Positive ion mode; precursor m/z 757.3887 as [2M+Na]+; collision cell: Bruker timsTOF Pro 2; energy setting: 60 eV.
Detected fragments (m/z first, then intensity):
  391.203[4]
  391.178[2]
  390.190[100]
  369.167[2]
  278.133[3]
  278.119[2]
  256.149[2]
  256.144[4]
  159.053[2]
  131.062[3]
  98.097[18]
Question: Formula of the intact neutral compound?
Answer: C20H25N5O2
Question: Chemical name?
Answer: 1-{2-[5-(propan-2-yl)-1,2,4-oxadiazol-3-yl]azepan-1-yl}-2-{1H-pyrrolo[2,3-b]pyridin-3-yl}ethan-1-one
Question: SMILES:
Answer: n1c(C2CCCCCN2C(=O)Cc2c[nH]c3ncccc23)noc1C(C)C
